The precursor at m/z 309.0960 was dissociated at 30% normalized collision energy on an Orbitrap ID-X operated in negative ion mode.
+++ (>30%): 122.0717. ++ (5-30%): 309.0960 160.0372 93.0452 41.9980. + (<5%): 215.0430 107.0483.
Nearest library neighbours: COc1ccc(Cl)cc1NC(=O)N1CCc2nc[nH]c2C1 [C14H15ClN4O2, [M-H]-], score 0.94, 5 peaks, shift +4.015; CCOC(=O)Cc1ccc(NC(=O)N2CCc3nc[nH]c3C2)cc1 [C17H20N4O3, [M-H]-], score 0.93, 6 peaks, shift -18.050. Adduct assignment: [M-H]-. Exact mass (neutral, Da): 310.1041. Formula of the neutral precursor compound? C14H13F3N4O. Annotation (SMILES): n1c[nH]c2c1CCN(C(=O)Nc1ccccc1C(F)(F)F)C2. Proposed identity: N-[2-(TRIFLUOROMETHYL)PHENYL]-1H,4H,5H,6H,7H-IMIDAZO[4,5-C]PYRIDINE-5-CARBOXAMIDE.
